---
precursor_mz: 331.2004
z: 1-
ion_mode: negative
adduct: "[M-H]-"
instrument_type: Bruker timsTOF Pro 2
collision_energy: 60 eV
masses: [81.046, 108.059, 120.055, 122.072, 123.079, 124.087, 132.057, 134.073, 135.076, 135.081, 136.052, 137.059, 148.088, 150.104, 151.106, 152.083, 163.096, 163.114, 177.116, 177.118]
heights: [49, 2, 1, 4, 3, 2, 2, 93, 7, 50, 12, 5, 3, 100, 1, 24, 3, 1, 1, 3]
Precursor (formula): C15H23N8O-. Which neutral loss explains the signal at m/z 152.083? C8H13N5. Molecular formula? C15H24N8O. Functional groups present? tertiary amine, morpholine. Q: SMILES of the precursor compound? CC(C)(C)c1n[nH]c(C2CN(Cc3nnnn3C3CC3)CCO2)n1.
